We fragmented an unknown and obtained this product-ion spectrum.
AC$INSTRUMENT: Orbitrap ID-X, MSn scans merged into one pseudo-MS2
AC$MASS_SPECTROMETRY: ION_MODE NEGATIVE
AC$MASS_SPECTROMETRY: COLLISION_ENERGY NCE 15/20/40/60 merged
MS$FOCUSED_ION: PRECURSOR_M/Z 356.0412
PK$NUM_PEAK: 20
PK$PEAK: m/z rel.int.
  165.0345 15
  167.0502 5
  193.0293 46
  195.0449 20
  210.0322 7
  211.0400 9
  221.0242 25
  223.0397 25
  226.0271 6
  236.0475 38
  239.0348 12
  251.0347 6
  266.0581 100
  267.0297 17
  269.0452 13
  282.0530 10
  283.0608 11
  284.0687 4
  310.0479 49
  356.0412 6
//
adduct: [M-H]-
formula: C17H11NO8
class: Phenanthrenes and derivatives
groups: carboxylic acid; phenol; methoxy; nitro; benzene ring
name: Aristolochic acid d
smiles: c1c(O)cc2c(cc([N+](=O)[O-])c3c(C(=O)O)cc4c(c32)OCO4)c1OC
main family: Aristolochiaceae
